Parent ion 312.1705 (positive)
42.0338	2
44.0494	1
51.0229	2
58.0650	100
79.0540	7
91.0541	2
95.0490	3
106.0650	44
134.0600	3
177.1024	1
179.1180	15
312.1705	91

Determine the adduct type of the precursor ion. [M]+
So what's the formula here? C18H22N3O2+
Fragmentation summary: 179.1180 C10H15N2O+; 134.0600 C8H8NO+; 106.0650 C7H8N+; 79.0540 C6H7+; 58.0650 C3H8N+
Peaks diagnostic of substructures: 58.0650 = dimethyliminium
Classification: Organic acids and derivatives > Carboxylic acids and derivatives > Amino acids, peptides, and analogues
Compound: Carcainium
Give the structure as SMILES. C[N+](C)(CC(=O)Nc1ccccc1)CC(=O)Nc1ccccc1
Which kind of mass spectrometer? Orbitrap ID-X, MSn scans merged into one pseudo-MS2
Collision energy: merged NCE 20/40/45/60
